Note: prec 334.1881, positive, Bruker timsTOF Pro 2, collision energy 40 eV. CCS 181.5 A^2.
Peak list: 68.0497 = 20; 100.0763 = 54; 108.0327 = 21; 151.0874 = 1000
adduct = [M+H]+
candidate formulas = C11H26F3N5OS (-0.6 ppm), C16H23N5O3 (+2.2 ppm), C14H22F3N5O (+9.5 ppm), C21H23N3O (-9.9 ppm); 23 CHNOPSFCl formulas within 10 ppm
formula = C16H23N5O3
smiles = COC1CC(c2nc(C)no2)N(C(=O)c2cc(CC(C)C)n[nH]2)C1
